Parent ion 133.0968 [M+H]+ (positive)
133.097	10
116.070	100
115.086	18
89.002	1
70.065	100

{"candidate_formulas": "C5H12N2O2 (-2.7 ppm)", "formula": "C5H12N2O2", "fragments": "116.070 C5H10NO2+; 115.086 C5H11N2O+; 70.065 C4H8N+", "neutral_losses": "H3N (ammonia) to 116.070; H2O (water) to 115.086", "class": "Carboxylic acids and derivatives / Amino acids, peptides, and analogues", "np_class": "Amino acids and Peptides / Small peptides / Aminoacids", "groups": "carboxylic acid; primary amine", "smiles": "NCCCC(N)C(=O)O", "name": "L-ornithine", "reported_from": "Caenorhabditis elegans, Homo sapiens, Saccharomyces cerevisiae, Pinus ponderosa and 5 more", "instrument": "Orbitrap ID-X", "collision_energy": "NCE 15%"}
